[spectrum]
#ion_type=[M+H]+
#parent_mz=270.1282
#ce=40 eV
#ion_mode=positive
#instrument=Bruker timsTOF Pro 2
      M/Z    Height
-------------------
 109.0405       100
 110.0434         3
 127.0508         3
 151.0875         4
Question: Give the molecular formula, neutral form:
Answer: C12H19N3O2S
Question: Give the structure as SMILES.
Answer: Cc1c(C(=O)N2CCS(=O)CC2)cnn1C(C)C
